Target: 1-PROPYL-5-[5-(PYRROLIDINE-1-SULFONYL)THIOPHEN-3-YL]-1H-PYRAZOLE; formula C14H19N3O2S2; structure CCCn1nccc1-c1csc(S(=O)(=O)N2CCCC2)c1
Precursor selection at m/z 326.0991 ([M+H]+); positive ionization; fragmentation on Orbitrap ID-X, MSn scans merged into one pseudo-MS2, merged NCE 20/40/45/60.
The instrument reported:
high (30-100%): 326.0988 [C14H20N3O2S2+] | mid (5-30%): 70.0649 [C4H8N+]	79.0289 [C4H3N2+]	134.0267 [C4H8NO2S+]	150.0243 [C7H6N2S+]	151.0322 [C7H7N2S+]	163.0322 [C8H7N2S+]	164.0400 [C8H8N2S+]	191.0635 [C10H11N2S+]	192.0713 [C10H12N2S+]	220.0902	262.1370 | low (0-5%): 52.0181 [C3H2N+]	149.0165 [C7H5N2S+]	193.0792 [C10H13N2S+]	284.0522 [C11H14N3O2S2+]
